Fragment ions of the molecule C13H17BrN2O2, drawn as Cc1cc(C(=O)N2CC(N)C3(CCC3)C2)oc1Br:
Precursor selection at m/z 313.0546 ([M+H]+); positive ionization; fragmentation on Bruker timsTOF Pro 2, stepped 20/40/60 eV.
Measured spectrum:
130.9497 30
186.9397 100
296.0283 21
313.0551 20
